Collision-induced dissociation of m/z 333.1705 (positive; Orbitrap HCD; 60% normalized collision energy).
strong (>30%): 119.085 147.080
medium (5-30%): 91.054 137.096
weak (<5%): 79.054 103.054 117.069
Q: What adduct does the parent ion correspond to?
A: [M+H]+
Q: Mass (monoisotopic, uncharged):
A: 332.1637
Q: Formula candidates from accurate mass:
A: C20H28S2 (-0.1 ppm), C20H20N4O (-1.5 ppm), C15H20F4N4 (+2.5 ppm), C9H22F2N6O5 (+3.8 ppm), C17H21FN4O2 (-4.9 ppm); 21 CHNOPSFCl formulas within 5 ppm
Q: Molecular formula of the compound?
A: C20H20N4O
Q: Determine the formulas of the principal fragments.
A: 147.080 C10H11O+; 119.085 C9H11+; 117.069 C9H9+
Q: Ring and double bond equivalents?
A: 13
Q: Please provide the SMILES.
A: Cc1cc(C)c(C(=O)NCc2nccnc2-c2cccnc2)c(C)c1
